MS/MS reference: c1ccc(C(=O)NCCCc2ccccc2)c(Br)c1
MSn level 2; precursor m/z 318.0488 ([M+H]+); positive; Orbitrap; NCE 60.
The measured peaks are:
44.013:2 65.038:2 91.053:88 94.040:14 172.958:6 182.943:100
